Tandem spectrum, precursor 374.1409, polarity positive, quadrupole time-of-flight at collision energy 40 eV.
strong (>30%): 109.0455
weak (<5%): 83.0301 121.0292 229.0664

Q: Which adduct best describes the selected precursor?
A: [M+H]+
Q: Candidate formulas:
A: C12H22ClF2N5O4 (+2.1 ppm), C20H20FNO5 (+2.9 ppm), C13H28NO7PS (+3.3 ppm); 95 CHNOPSFCl formulas within 10 ppm
Q: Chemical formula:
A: C20H20FNO5
Q: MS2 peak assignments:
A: 109.0455 C7H6F+
Q: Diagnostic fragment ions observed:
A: 109.0455 = fluorobenzyl
Q: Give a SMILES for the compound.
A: O=C(O)CC1CN(C(=O)c2ccccc2OCc2ccc(F)cc2)CCO1
